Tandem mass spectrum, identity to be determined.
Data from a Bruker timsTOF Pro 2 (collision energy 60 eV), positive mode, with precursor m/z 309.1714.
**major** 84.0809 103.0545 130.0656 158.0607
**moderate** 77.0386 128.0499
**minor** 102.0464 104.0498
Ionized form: [M+H]+
Neutral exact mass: 308.1637
Elemental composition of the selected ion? C18H21N4O+
Which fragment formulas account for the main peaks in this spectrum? 158.0607 C10H8NO+; 130.0656 C9H8N+; 84.0809 C5H10N+
Suggest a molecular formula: C18H20N4O
Which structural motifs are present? amide; benzene ring; indole; pyrrolidine; pyrazole
What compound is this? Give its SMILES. Cc1[nH]c2ccccc2c1C(=O)N1CCCC1Cn1cccn1
Any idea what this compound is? 2-methyl-3-{2-[(1H-pyrazol-1-yl)methyl]pyrrolidine-1-carbonyl}-1H-indole
